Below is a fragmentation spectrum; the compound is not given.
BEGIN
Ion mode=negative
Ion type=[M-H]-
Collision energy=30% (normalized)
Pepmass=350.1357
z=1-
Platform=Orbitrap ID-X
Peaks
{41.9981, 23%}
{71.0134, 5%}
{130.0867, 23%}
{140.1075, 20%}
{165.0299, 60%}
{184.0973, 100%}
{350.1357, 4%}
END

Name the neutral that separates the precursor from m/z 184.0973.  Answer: C7H6N2O3
Diagnostic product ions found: 41.9981 = cyanate
Give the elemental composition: C16H21N3O6
RDBE: 8
Molecular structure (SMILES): C(C)(C)CC(NC(=O)CCNC(=O)c1ccc([N+](=O)[O-])cc1)C(=O)O
